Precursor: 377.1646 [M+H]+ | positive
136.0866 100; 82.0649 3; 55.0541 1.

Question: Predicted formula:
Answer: C16H18F2N8O
Question: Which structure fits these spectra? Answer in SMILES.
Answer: O=C(Nc1cnn(Cc2nnc3n2CCCC3)c1)c1ccnn1CC(F)F
Question: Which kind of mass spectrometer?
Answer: Orbitrap ID-X
Question: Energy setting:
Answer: NCE 45%
